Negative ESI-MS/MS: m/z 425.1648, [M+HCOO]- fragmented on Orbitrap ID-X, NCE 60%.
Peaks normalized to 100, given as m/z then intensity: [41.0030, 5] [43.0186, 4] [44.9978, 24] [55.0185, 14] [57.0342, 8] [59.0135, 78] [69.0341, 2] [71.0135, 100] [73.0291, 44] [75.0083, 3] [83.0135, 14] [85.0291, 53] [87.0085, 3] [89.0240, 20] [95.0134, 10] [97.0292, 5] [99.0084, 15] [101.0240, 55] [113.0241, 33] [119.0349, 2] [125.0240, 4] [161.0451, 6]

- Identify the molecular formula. C16H28O10
- Class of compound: Organic oxygen compounds > Organooxygen compounds > Carbohydrates and carbohydrate conjugates
- Structure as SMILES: C=CC(C)(C)OC1OC(COC2OCC(O)(CO)C2O)C(O)C(O)C1O
- Anyone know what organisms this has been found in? Glehnia littoralis
